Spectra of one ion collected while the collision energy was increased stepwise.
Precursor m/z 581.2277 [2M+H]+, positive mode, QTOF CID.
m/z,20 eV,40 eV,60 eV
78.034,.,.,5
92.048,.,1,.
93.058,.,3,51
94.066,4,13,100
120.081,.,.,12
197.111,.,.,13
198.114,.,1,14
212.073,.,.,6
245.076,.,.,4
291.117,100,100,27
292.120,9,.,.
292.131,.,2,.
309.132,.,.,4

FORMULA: C15H18N2O2S
SMILES: CCS(=O)(=O)c1ccc(N(C)Cc2cccnc2)cc1
NAME: 4-(ethanesulfonyl)-N-methyl-N-[(pyridin-3-yl)methyl]aniline
